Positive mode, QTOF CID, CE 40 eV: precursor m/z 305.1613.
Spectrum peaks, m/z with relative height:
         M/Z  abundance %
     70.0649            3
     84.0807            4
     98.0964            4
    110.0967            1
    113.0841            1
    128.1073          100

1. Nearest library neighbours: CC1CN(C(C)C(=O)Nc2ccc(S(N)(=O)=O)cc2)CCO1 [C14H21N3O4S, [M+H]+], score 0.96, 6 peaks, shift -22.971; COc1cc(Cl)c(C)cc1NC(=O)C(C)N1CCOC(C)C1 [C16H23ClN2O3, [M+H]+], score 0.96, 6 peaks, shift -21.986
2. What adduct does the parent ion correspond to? [M+H]+
3. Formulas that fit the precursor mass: C15H20N4O3 (+1.6 ppm), C9H22F2N4O5 (-5.9 ppm), C14H24O7 (+6.0 ppm), C15H20F4N2 (-7.4 ppm); 20 CHNOPSFCl formulas within 10 ppm
4. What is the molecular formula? C15H20N4O3
5. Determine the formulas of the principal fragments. 128.1073 C7H14NO+, 98.0964 C6H12N+, 84.0807 C5H10N+
6. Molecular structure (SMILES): CC1CN(C(C)C(=O)Nc2ccc3[nH]c(=O)[nH]c3c2)CCO1
